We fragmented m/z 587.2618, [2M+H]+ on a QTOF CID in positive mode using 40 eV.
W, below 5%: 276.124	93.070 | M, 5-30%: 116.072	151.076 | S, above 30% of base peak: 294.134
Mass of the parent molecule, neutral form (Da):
293.1263
Proposed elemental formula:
C15H19NO5
Write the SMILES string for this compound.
COc1cccc(OC)c1CC(=O)N1CCC(C(=O)O)C1
